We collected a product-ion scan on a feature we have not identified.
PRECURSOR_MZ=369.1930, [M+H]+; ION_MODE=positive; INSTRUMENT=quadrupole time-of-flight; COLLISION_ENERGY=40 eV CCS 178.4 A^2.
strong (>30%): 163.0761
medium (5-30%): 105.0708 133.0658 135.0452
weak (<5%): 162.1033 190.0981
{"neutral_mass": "368.1848", "precursor_ion": "C20H25N4O3+", "fragments": "190.0981 C10H12N3O+, 163.0761 C10H11O2+, 162.1033 C9H12N3+, 133.0658 C9H9O+, 105.0708 C8H9+", "formula": "C20H24N4O3", "rdbe": "11", "groups": "amide; aniline nitrogen; benzene ring; piperidine; pyrimidine", "smiles": "O=C(NC(C)(C)c1ccc2c(c1)OCO2)C1CCN(c2ncccn2)CC1"}
